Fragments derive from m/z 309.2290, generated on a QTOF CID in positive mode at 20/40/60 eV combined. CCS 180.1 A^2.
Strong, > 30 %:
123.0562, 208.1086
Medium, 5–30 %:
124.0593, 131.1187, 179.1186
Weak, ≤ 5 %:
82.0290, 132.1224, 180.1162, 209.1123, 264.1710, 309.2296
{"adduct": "[M+H]+", "formula": "C16H28N4O2", "smiles": "CCNC(=O)CN(CC)C(=O)c1c(C)nn(C(C)(C)C)c1C"}
